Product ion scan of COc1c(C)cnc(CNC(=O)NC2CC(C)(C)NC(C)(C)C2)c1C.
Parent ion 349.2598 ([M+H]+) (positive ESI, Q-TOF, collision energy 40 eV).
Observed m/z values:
|| m/z (Th) || RA || Annotation ||
|| 193.0976 || 93.8 || C10H13N2O2+ ||
|| 183.1506 || 27.6 || C10H19N2O+ ||
|| 167.1184 || 18.7 || C9H15N2O+ ||
|| 150.0921 || 100.0 || C9H12NO+ ||
|| 123.1185 || 6.7 || C9H15+ ||
|| 120.0816 || 30.4 || C8H10N+ ||
|| 110.0612 || 7.5 || C6H8NO+ ||
Ion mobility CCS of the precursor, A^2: 189.5
